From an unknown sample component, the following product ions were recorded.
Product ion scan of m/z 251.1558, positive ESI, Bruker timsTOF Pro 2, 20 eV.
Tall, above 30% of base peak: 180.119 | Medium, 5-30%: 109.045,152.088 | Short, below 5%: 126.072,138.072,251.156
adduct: [M+H]+
formula: C14H19FN2O
smiles: N(Cc1ccccc1F)(C(=O)C(C)N)C1CCC1
